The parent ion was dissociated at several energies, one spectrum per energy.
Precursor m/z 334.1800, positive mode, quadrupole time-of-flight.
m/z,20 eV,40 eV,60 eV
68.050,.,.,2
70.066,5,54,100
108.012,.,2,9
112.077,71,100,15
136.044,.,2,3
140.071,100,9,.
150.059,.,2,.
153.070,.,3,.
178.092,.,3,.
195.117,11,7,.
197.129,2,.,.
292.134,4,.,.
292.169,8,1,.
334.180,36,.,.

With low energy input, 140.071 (C7H10NO2+) is the prominent product ion; with high energy input, 70.066 (C4H8N+) is.
1. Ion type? [M+H]+
2. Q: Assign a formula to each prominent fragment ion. 195.117 C7H19N2O2S+; 140.071 C7H10NO2+; 112.077 C6H10NO+; 70.066 C4H8N+
3. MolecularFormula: C14H27N3O4S
4. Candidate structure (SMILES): CC(=O)N1CCCC1C(=O)NCCCN(C(C)C)S(C)(=O)=O
5. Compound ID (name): (2S)-1-acetyl-N-{3-[N-(propan-2-yl)methanesulfonamido]propyl}pyrrolidine-2-carboxamide
